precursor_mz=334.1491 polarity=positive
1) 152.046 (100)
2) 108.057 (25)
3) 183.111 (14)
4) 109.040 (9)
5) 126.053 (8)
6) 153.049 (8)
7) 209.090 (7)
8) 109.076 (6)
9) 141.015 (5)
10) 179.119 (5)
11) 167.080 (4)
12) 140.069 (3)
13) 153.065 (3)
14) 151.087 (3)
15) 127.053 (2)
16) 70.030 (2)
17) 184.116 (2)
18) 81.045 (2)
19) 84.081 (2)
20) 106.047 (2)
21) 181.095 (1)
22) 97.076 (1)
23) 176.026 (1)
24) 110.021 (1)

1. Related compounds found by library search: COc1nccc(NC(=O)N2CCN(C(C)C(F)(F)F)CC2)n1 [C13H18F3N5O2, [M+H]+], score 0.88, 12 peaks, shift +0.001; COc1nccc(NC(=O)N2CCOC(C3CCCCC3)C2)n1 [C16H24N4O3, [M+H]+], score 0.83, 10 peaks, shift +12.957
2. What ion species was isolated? [M+H]+
3. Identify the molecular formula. C13H18F3N5O2
4. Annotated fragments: 183.111 C7H14F3N2+; 152.046 C6H6N3O2+; 126.053 C4H7F3N+
5. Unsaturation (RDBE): 6
6. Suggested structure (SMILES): COc1nccc(NC(=O)N2CCN(CC(F)(F)F)C(C)C2)n1
7. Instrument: Bruker timsTOF Pro 2
8. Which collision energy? 40 eV
9. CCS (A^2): 177.1
